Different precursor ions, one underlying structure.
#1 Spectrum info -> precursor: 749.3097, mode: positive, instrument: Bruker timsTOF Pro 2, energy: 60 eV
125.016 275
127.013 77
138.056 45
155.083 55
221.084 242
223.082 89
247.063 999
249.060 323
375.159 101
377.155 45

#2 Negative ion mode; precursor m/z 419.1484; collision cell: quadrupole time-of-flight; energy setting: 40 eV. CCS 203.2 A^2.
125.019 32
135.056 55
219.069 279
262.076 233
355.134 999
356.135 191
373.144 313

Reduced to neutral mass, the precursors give 374.1512 from 749.3097 as [2M+H]+; 374.1502 from 419.1484 as [M+HCOO]-.
1. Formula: C19H23ClN4O2
2. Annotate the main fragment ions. from the [M+HCOO]- precursor, 373.144 C19H22ClN4O2-, 355.134 C19H20ClN4O-, 262.076 C13H13ClN3O-, 219.069 C12H12ClN2-, 135.056 C7H7N2O-
3. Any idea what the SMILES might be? Cc1nn(Cc2ccc(Cl)cc2)c(C)c1C(=O)NC1CCC(C(N)=O)C1
